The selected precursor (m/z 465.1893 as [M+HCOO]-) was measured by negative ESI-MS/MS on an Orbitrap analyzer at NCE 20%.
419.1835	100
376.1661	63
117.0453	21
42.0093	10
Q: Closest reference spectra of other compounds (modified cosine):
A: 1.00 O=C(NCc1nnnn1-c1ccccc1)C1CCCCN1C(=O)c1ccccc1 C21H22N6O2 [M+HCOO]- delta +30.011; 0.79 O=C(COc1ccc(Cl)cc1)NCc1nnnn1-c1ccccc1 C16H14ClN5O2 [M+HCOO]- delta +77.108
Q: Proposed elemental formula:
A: C22H24N6O3
Q: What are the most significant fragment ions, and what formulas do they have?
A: 419.1835 C22H23N6O3-
Q: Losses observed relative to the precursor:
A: CH2O2 (formic acid from the adduct) to 419.1835
Q: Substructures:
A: amide; lactam; methoxy; benzene ring
Q: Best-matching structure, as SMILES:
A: COc1ccc(C2C(C(=O)NCc3nnnn3-c3ccccc3)CCC(=O)N2C)cc1
